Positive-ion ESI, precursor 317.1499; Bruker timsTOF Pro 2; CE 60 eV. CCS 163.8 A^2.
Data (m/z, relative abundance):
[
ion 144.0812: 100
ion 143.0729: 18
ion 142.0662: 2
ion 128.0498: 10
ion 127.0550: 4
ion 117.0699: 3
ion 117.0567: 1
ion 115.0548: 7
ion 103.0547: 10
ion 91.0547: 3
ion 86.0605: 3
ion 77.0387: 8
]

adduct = [M+H]+
precursor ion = C17H21N2O4+
formula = C17H20N2O4
groups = carboxylic acid; amide; benzene ring; indole; morpholine
smiles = C1C(C(=O)O)OCCN1C(=O)CCc1cn(C)c2ccccc12
